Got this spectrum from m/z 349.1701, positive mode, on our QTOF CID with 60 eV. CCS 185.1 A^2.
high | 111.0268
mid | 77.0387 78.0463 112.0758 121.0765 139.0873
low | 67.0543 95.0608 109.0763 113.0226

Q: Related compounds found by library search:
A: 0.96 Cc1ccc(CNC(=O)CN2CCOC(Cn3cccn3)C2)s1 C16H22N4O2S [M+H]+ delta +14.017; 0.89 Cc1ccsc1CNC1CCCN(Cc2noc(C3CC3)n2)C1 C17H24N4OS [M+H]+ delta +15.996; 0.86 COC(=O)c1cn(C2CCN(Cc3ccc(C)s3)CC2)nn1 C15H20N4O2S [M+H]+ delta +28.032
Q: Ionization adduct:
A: [M+H]+
Q: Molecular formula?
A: C17H24N4O2S
Q: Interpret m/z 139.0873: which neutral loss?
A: C10H14N2OS
Q: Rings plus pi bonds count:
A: 8
Q: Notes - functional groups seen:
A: amide, tertiary amine, morpholine, thiophene, pyrazole
Q: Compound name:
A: 2-{2-[(4-methyl-1H-pyrazol-1-yl)methyl]morpholin-4-yl}-N-[(5-methylthiophen-2-yl)methyl]acetamide
Q: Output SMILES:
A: Cc1cnn(CC2CN(CC(=O)NCc3ccc(C)s3)CCO2)c1
